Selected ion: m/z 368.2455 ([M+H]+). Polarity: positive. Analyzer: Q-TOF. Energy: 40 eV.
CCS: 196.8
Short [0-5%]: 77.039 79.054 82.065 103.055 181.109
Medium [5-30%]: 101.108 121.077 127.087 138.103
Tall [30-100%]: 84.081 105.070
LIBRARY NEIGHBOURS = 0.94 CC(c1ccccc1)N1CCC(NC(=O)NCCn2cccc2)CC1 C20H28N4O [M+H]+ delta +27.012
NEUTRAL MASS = 367.2372
FORMULA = C21H29N5O
FRAGMENTS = 105.070 C8H9+; 101.108 C5H13N2+; 84.081 C5H10N+
SMILES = CC(c1ccccc1)N1CCC(NC(=O)NC2CCc3[nH]ncc3C2)CC1
